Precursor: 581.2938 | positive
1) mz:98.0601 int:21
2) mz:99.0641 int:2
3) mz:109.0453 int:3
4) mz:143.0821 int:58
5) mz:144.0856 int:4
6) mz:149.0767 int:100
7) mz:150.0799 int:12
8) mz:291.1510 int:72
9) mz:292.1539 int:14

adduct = [2M+H]+
neutral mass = 290.1431
formula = C16H19FN2O2
fragments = 143.0821 C6H11N2O2+; 98.0601 C5H8NO+
smiles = O=C1CCCC(C(=O)NC2CCCc3cc(F)ccc32)N1
instrument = Bruker timsTOF Pro 2
collision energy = 20/40/60 eV combined
ccs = 237.5
